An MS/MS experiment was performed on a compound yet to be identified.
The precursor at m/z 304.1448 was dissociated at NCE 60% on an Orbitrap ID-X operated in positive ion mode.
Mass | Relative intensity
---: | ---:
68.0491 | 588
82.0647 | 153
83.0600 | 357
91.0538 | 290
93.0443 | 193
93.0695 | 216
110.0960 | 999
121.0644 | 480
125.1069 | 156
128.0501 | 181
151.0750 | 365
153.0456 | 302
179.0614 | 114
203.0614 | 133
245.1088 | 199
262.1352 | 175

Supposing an [M+H]+ ion, M works out to 304.1448 - 1.0073 = 303.1375 Da.
Note: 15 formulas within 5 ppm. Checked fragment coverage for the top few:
C11H19ClFN7 +0.2 ppm, 89%
C9H15F2N9O +2.5 ppm, 88%
C16H18FN3O2 -2.6 ppm, 100%
The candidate C16H18FN3O2 wins on explained fragment intensity; error -2.6 ppm, RDBE 9.
Can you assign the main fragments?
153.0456 C7H6FN2O+, loss of C9H13NO
121.0644 C8H9O+, loss of C8H10FN3O
110.0960 C7H12N+, loss of C9H7FN2O2
91.0538 C7H7+, loss of C9H12FN3O2
68.0491 C4H6N+, loss of C12H13FN2O2
Parts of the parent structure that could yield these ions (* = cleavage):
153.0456 *N(*)c1nc2ccc(F)cc2o1
Record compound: 1-[1-(6-fluoro-1,3-benzoxazol-2-yl)-2-methyl-octahydropyrrolo[2,3-c]pyrrol-5-yl]ethan-1-one [C16H18FN3O2] CC(=O)N1CC2CC(C)N(c3nc4ccc(F)cc4o3)C2C1
